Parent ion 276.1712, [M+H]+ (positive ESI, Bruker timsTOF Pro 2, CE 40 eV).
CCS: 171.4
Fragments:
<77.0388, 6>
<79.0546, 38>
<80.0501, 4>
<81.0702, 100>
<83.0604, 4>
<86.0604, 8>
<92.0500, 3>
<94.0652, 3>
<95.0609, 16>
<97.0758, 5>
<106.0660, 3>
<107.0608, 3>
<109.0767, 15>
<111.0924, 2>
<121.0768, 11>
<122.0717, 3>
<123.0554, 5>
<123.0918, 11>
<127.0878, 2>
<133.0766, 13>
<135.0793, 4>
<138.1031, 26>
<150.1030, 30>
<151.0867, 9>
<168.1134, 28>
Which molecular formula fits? C15H21N3O2
Give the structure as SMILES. Cn1cc(C2OCCC2NC(=O)C2CC=CCC2)cn1
